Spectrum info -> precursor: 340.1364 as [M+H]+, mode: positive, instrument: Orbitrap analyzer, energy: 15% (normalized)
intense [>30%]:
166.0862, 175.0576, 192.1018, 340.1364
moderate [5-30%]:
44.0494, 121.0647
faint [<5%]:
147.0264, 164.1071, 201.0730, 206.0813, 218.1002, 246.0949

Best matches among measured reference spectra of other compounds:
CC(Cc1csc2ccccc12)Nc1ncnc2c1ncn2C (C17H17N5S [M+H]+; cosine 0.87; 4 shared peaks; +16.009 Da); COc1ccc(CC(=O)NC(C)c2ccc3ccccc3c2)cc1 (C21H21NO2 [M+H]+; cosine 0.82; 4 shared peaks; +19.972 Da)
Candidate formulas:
C20H21NO2S (-0.5 ppm), C9H21ClF3N5O3 (+1.8 ppm), C8H21F3N5O4P (+2.4 ppm), C15H24F3NS2 (-3.3 ppm), C14H27Cl2N3S (-3.4 ppm); 25 CHNOPSFCl formulas within 5 ppm
Top-ranked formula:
C20H21NO2S
Elucidated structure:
CC(Cc1csc2ccccc12)NC(=O)C(C)Oc1ccccc1
